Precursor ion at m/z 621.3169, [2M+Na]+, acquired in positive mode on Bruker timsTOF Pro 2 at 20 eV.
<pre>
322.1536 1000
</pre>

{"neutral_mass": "299.1634", "formula": "C17H21N3O2"}
